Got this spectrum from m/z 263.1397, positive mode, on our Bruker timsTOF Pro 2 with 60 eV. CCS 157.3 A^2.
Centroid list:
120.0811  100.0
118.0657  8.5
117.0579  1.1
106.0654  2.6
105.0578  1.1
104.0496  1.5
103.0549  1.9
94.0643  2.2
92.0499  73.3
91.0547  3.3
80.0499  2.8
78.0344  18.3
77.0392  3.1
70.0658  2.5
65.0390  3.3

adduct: [M+H]+
formula: C14H18N2O3
smiles: O=C(O)C1CCCN1C(=O)CCCc1ccccn1
